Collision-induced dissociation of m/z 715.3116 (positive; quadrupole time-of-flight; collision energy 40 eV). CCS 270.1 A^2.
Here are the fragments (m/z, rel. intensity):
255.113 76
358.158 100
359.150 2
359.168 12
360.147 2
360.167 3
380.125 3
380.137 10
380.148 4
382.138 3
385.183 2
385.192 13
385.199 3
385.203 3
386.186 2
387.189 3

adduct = [2M+H]+
neutral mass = 357.1511
formula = C19H23N3O2S
precursor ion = C38H47N6O4S2+
fragments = 358.158 C19H24N3O2S+; 255.113 C15H15N2O2+
name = 1-cyano-N-[2-methyl-3-(thiomorpholine-4-carbonyl)phenyl]cyclopentane-1-carboxamide
smiles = Cc1c(NC(=O)C2(C#N)CCCC2)cccc1C(=O)N1CCSCC1
